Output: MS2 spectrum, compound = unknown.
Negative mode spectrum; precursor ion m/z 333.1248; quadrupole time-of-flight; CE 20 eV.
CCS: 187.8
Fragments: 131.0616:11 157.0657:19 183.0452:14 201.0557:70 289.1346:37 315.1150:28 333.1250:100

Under [M-H]-, neutral M equals 333.1248 + 1.0073 = 334.1321 Da.
We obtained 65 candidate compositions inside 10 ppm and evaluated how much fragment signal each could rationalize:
C11H20FN6O3P +0.7 ppm, 100%
C20H18N2O3 +1.0 ppm, 100%
C10H16F2N8O3 +2.2 ppm, 100%
C17H19FN2O4 -2.4 ppm, 100%
Fragment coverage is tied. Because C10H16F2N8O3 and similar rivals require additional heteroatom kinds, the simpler C20H18N2O3 is chosen (+1.0 ppm; RDBE 13).
How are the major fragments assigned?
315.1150 C20H15N2O2-, loss of water (H2O)
289.1346 C19H17N2O-, loss of carbon dioxide (CO2)
201.0557 C12H9O3-, loss of C8H8N2
183.0452 C12H7O2-, loss of C8H10N2O
157.0657 C11H9O-, loss of C9H8N2O2
131.0616 C8H7N2-, loss of C12H10O3
Q: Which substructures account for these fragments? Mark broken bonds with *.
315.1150 *C(=O)C1(CC(=O)Nc2ccc(CC#N)cc2)Cc2ccccc2C1
289.1346 *C1(CC(=O)Nc2ccc(CC#N)cc2)Cc2ccccc2C1
201.0557 *C(=O)CC1(C(=O)O)Cc2ccccc2C1
183.0452 *C(=O)CC1(C(*)=O)Cc2ccccc2C1
ID: N#CCc1ccc(NC(=O)CC2(C(=O)O)Cc3ccccc3C2)cc1  FORMULA: C20H18N2O3
